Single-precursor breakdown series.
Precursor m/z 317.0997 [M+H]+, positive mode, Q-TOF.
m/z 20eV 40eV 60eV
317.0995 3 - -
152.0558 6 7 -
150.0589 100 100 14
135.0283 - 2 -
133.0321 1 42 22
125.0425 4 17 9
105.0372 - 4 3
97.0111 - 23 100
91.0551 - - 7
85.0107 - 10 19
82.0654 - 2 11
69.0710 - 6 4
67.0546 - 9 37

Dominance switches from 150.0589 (C5H12NO2S+) to 97.0111 (C5H5S+) across the collision energy range.
{"fragments": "150.0589 C5H12NO2S+, 133.0321 C5H9O2S+, 125.0425 C7H9S+, 97.0111 C5H5S+, 85.0107 C4H5S+, 82.0654 C5H8N+, 67.0546 C5H7+", "formula": "C13H20N2O3S2", "name": "3-[(1,1-dioxo-1lambda6-thiolan-2-yl)methyl]-1-[2-(thiophen-2-yl)propyl]urea", "smiles": "CC(CNC(=O)NCC1CCCS1(=O)=O)c1cccs1"}
